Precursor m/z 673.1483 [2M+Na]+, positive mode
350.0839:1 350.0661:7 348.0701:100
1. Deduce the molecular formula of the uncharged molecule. C12H15ClF3N3O2
2. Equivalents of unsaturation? 5
3. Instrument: Bruker timsTOF Pro 2
4. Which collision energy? 60 eV
5. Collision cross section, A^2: 232.2
